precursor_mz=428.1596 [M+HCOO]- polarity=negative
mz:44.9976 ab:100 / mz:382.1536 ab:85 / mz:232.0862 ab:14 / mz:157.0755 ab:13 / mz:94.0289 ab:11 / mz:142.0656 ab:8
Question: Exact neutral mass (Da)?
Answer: 383.1634
Question: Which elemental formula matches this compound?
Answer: C24H21N3O2
Question: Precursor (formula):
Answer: C25H22N3O4-
Question: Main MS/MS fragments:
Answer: 382.1536 C24H20N3O2-; 232.0862 C15H10N3-; 142.0656 C10H8N-; 94.0289 C5H4NO-
Question: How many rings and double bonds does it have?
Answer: 16
Question: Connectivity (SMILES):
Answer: Cc1cc(NC(=O)c2cccn(Cc3ccccc3C)c2=O)c2ccccc2n1
Question: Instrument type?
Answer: Orbitrap ID-X
Question: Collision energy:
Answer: NCE 15/20/60 merged
